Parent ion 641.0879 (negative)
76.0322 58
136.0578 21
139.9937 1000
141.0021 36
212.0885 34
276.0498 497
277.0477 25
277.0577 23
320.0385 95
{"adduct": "[2M-H]-", "neutral_mass": "321.0471", "formula": "C15H12FNO4S", "fragments": "276.0498 C14H11FNO2S-; 141.0021 C6H5O2S-; 139.9937 C6H4O2S-; 76.0322 C6H4-", "smiles": "O=C(O)c1ccc(S(=O)(=O)N2CCc3ccc(F)cc32)cc1", "instrument": "Bruker timsTOF Pro 2", "collision_energy": "60 eV", "ccs": "223.1"}
